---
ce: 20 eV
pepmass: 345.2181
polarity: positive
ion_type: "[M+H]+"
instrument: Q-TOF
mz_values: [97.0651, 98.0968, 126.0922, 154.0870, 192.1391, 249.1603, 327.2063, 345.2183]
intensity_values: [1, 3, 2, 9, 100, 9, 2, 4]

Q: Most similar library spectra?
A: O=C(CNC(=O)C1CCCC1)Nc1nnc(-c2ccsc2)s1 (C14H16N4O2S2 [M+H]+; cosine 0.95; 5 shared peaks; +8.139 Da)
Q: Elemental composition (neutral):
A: C20H28N2O3
Q: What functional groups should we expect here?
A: amide, benzene ring, piperidine
Q: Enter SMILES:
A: O=C(NCC(=O)N1CCC(COc2ccccc2)CC1)C1CCCC1
Q: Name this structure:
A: N-{2-oxo-2-[4-(phenoxymethyl)piperidin-1-yl]ethyl}cyclopentanecarboxamide
